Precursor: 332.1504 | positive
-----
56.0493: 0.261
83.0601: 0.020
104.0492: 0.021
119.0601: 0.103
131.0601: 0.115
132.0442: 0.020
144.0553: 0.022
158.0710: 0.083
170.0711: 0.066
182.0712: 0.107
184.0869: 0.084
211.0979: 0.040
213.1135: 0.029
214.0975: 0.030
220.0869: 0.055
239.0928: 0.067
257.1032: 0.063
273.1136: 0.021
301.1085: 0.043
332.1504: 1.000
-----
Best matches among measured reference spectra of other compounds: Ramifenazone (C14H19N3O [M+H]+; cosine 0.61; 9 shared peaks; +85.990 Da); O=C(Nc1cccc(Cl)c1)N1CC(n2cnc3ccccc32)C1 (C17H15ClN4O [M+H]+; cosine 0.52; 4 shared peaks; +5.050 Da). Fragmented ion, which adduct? [M+H]+. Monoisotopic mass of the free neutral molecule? 331.1433. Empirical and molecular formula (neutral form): C19H17N5O. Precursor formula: C19H18N5O+. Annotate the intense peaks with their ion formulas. 184.0869 C11H10N3+; 182.0712 C11H8N3+; 119.0601 C7H7N2+. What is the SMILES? Cc1c(N=Cc2nc3ccccc3[nH]2)c(=O)n(-c2ccccc2)n1C. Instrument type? Orbitrap ID-X. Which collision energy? NCE 20/45/60 merged.
